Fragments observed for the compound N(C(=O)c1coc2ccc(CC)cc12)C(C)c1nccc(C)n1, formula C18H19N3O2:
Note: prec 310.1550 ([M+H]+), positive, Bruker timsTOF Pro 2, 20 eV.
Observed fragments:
{121.077, 19},{173.061, 100},{292.145, 11},{310.155, 52}
